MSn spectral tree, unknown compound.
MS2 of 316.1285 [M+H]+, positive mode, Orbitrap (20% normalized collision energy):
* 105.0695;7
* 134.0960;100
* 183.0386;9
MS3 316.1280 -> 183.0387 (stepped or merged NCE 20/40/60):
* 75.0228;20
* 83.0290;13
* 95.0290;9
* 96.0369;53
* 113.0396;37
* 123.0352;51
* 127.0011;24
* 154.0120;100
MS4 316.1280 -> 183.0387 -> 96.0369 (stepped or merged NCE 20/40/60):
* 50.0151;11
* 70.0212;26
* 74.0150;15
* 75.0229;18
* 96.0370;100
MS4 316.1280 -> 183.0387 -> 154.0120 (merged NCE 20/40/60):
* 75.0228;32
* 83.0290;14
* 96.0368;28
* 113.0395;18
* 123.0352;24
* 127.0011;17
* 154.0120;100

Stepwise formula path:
C17H19FN3S+ -(C9H11N)-> C8H8FN2S+ -(C2H3N2S)-> C6H5F+
C17H19FN3S+ -(C9H11N)-> C8H8FN2S+ -(CH3N)-> C7H5FNS+
1. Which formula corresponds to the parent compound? C17H18FN3S
2. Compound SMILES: Fc1ccc(N2CN(CCc3ccccc3)CNC2=S)cc1
